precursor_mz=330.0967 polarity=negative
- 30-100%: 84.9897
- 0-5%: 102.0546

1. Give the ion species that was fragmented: [M-H]-
2. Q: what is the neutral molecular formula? C15H16F3NO4
3. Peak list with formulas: 84.9897 CF3O-
4. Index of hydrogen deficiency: 7
5. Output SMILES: CC(C(=O)O)N(C)C(=O)C1CC1c1ccccc1OC(F)(F)F
6. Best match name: 2-(N-methyl-1-{2-[2-(trifluoromethoxy)phenyl]cyclopropyl}formamido)propanoic acid
7. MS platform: Bruker timsTOF Pro 2
8. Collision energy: 40 eV
9. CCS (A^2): 173.2
